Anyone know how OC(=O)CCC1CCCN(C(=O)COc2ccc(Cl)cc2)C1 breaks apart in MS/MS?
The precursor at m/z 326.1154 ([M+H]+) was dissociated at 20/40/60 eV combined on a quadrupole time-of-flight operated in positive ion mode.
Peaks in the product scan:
[77.0392, 0.04] = C6H5+; [84.0814, 0.11] = C5H10N+; [96.0815, 0.08] = C6H10N+; [109.0896, 0.02] = C7H11N+; [111.0002, 0.19] = C6H4Cl+; [113.0158, 0.08] = C6H6Cl+; [126.0923, 0.20] = C7H12NO+; [140.1080, 0.14] = C8H14NO+; [141.0112, 0.23] = C7H6ClO+; [152.1077, 0.03] = C9H14NO+; [154.1236, 0.03] = C9H16NO+; [156.1028, 0.02] = C8H14NO2+; [170.1182, 0.02] = C9H16NO2+; [264.0792, 0.04] = C14H15ClNO2+; [280.1106, 1.00] = C15H19ClNO2+; [308.1056, 0.05] = C16H19ClNO3+; [326.1155, 0.41] = C16H21ClNO4+
